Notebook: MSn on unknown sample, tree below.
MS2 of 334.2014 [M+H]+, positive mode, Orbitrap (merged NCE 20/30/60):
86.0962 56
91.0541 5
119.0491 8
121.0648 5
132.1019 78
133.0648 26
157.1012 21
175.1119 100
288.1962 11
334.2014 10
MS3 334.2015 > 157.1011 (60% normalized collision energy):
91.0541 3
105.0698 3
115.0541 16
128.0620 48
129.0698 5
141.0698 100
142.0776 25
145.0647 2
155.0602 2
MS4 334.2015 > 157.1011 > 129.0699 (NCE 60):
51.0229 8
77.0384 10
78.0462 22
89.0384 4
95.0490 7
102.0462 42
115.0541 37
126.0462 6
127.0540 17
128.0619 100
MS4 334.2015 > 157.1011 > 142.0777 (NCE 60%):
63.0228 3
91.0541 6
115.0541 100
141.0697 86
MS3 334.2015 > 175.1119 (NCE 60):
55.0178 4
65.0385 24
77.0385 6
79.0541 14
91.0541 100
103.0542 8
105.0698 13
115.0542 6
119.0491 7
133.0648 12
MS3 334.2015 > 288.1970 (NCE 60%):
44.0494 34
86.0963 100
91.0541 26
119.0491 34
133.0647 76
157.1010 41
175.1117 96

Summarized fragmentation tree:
C19H28NO4+ -(C7H15NO4)-> C12H13+ -(C2H4)-> C10H9+
C19H28NO4+ -(C7H15NO4)-> C12H13+ -(CH3)-> C11H10+
C19H28NO4+ -(C7H13NO3)-> C12H15O+
C19H28NO4+ -(CH2O2)-> C18H26NO2+
{"formula": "C19H27NO4", "class": "Organic acids and derivatives / Carboxylic acids and derivatives", "smiles": "CC(C)CC(NC(=O)Cc1ccc2c(c1)CCC(C)(C)O2)C(=O)O"}
